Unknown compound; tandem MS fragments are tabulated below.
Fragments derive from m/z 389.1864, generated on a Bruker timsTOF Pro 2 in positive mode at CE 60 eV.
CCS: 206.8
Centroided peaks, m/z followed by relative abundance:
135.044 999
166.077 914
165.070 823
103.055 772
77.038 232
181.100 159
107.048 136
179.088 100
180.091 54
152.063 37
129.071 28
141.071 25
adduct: [M+H]+
formula: C24H24N2O3
name: N-(1,2-diphenylethyl)-2-[(3-methoxyphenyl)formamido]acetamide
smiles: C(=O)(CNC(=O)c1cccc(OC)c1)NC(Cc1ccccc1)c1ccccc1
